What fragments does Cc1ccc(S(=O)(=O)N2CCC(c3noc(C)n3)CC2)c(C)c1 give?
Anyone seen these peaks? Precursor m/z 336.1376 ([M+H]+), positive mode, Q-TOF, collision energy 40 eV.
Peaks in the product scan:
# abundant
105.0699 [C8H9+]
# less abundant
79.0532 103.0538 [C8H7+] 108.0685 [C6H8N2+] 124.0844 125.0937
# low abundance
70.0507 [C3H6N2+] 77.0409 78.0429 82.0631 [C5H8N+] 93.0446 [C5H5N2+] 97.0530 107.0627 110.0739 124.0910 126.1014 [C6H12N3+]
Collision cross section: 174.0
